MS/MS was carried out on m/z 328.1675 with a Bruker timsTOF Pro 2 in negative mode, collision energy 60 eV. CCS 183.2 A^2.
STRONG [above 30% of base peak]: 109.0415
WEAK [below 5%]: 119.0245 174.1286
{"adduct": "[M-H]-", "formula": "C18H23N3O3", "fragments": "174.1286 C12H16N-, 109.0415 C5H5N2O-", "groups": "amide; pyridine", "smiles": "O=C(CNC(=O)C12CC3CC(CC(C3)C1)C2)Nc1ncccc1O"}
